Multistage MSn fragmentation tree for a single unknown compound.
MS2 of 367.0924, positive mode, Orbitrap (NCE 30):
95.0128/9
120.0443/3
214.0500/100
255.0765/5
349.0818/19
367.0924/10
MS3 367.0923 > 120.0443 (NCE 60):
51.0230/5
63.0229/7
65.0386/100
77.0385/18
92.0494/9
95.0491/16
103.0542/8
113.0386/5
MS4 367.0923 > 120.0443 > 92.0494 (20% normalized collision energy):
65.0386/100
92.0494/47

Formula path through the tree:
C19H15N2O6+ -(C12H9NO5)-> C7H6NO+ -(CO)-> C6H6N+
Question: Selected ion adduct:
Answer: [M+H]+
Question: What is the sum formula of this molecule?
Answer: C19H14N2O6
Question: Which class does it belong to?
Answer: Benzene and substituted derivatives / Anilides
Question: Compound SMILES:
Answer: O=C(Nc1ccc(O)c(C(=O)O)c1)c1cccc(NC(=O)c2ccco2)c1
